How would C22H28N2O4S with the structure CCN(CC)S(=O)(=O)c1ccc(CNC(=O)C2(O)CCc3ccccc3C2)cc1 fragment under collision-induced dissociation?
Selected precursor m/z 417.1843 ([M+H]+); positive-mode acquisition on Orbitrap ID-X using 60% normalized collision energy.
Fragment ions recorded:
"m/z","intensidade","atribuição"
"162.128","1.00","C11H16N+"
"131.085","0.32","C10H11+"
"91.054","0.25","C7H7+"
"147.104","0.13","C10H13N+"
"72.080","0.07","C4H10N+"
"129.070","0.06","C10H9+"
"118.065","0.06","C8H8N+"
"92.016","0.06","C2H6NOS+"
"58.065","0.06","C3H8N+"
"120.048","0.05","C4H10NOS+"
"63.985","0.05",""
"134.096","0.04","C9H12N+"
"157.065","0.03","C11H9O+"
"44.049","0.03","C2H6N+"
